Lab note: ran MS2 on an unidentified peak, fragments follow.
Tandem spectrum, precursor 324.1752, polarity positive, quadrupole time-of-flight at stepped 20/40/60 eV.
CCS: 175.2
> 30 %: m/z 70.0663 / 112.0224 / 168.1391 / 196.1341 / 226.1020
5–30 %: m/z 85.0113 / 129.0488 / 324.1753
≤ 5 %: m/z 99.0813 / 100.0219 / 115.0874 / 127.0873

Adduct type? [M+H]+. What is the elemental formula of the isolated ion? C16H26N3O2S+. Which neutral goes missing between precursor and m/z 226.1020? C6H10O. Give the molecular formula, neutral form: C16H25N3O2S. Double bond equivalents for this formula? 6. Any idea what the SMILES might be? Cc1ncsc1CNC(=O)C1CCCN1C(=O)CC(C)(C)C.
